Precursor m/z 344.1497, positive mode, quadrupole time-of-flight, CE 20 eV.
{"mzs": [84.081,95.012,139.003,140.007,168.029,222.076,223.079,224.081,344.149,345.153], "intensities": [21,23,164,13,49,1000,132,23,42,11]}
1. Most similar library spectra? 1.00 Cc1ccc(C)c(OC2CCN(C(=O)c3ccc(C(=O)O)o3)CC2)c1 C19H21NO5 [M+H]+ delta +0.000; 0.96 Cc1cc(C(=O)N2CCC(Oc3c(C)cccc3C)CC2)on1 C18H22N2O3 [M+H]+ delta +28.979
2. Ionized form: [M+H]+
3. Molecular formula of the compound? C19H21NO5
4. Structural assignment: Cc1cccc(C)c1OC1CCN(C(=O)c2ccc(C(=O)O)o2)CC1
